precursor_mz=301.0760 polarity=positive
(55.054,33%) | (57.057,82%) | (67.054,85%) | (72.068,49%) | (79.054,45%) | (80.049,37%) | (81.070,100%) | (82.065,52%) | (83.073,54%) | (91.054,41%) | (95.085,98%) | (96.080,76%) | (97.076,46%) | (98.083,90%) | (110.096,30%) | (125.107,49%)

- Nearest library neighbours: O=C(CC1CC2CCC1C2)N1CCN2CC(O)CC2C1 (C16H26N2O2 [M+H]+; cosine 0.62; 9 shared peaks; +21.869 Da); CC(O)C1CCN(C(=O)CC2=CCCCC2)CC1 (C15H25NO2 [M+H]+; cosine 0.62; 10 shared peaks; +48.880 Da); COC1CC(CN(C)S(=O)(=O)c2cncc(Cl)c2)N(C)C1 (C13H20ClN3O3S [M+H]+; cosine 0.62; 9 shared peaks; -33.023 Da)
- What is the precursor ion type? [M+H]+
- Possible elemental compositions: C9H16O11 (-1.8 ppm), C12H17N2O3PS (-3.4 ppm), C13H17ClN2O2S (-4.0 ppm); 27 CHNOPSFCl formulas within 5 ppm
- Which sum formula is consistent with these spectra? C13H17ClN2O2S
- Parent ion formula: C13H18ClN2O2S+
- Fragment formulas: 98.083 C5H10N2+; 95.085 C7H11+; 81.070 C6H9+; 67.054 C5H7+; 57.057 C3H7N+
- What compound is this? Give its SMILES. O=S(=O)(NN=C1CCCCCC1)c1ccc(Cl)cc1
- Which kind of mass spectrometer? Orbitrap ID-X
- Energy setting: NCE 60
